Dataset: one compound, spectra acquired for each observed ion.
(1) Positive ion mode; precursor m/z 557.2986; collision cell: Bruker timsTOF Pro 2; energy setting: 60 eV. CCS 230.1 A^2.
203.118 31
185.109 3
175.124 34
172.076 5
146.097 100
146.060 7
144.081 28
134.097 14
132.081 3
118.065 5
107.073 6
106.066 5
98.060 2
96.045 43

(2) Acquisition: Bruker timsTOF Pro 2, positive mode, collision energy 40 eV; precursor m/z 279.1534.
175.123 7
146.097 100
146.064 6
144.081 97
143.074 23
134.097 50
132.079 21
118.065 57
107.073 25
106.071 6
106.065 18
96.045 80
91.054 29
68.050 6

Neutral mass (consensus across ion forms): 278.1457 from 557.2986 as [2M+H]+, 278.1461 from 279.1534 as [M+H]+
{"formula": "C15H22N2OS", "fragments": "from the [M+H]+ precursor, 146.097 C10H12N+, 144.081 C10H10N+, 134.097 C9H12N+, 118.065 C8H8N+, 96.045 C5H6NO+", "smiles": "CC(C)SCc1cccc(NC2CCN(C)C2=O)c1"}
